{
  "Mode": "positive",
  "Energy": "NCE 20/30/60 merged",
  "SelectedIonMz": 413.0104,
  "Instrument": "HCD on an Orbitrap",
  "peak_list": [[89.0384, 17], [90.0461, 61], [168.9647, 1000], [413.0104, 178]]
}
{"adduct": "[M+H]+", "formula": "C17H12BrF3N2O2", "fragments": "168.9647 C7H6Br+; 90.0461 C7H6+", "smiles": "FC(F)(F)c1nc2cc3c(cc2n1Cc1ccc(Br)cc1)OCCO3"}
